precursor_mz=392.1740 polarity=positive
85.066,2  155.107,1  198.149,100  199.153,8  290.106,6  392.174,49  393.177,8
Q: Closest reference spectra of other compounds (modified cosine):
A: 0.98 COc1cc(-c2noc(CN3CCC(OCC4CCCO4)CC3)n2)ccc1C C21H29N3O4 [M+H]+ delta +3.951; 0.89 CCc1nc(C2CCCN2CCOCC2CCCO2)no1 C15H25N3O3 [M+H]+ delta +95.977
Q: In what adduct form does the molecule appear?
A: [M+H]+
Q: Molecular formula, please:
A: C20H26ClN3O3
Q: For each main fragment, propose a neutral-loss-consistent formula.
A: 290.106 C15H17ClN3O+, 198.149 C11H20NO2+
Q: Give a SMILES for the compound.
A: Clc1ccc(-c2noc(CCN3CCC(OCC4CCCO4)CC3)n2)cc1
Q: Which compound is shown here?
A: 1-{2-[3-(4-chlorophenyl)-1,2,4-oxadiazol-5-yl]ethyl}-4-[(oxolan-2-yl)methoxy]piperidine
Q: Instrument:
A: Bruker timsTOF Pro 2
Q: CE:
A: 20 eV
Q: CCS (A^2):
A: 200.7
